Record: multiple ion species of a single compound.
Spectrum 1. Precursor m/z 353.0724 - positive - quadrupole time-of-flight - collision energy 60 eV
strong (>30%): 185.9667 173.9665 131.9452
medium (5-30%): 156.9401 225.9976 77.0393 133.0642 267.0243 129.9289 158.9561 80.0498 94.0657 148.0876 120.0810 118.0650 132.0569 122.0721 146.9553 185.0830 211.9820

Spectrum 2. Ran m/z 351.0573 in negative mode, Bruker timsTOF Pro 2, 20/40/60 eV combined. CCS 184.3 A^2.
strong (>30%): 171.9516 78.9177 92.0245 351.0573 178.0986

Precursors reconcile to 352.0651 from 353.0724 as [M+H]+, 352.0646 from 351.0573 as [M-H]-.
What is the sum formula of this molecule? C13H17BrN6O
Fragment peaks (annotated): from the [M+H]+ precursor, 225.9976 C8H9BrN3+; 185.9667 C5H5BrN3+; 173.9665 C4H5BrN3+; 158.9561 C4H4BrN2+; 156.9401 C4H2BrN2+
Name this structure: 5-bromo-4-{2-[3-(methoxymethyl)-1H-1,2,4-triazol-5-yl]piperidin-1-yl}pyrimidine
Connectivity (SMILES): COCc1n[nH]c(C2CCCCN2c2ncncc2Br)n1
